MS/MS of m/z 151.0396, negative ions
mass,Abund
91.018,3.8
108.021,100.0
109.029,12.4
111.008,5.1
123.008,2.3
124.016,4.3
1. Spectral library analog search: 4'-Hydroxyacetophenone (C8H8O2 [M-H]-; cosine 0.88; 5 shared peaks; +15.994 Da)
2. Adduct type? [M-H]-
3. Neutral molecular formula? C8H8O3
4. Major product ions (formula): 109.029 C6H5O2-; 108.021 C6H4O2-; 91.018 C6H3O-
5. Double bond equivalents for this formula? 5
6. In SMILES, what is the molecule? CC(=O)c1ccc(O)c(O)c1
7. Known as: 3',4'-Dihydroxyacetophenone
8. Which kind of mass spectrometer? Orbitrap ID-X
9. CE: NCE 60
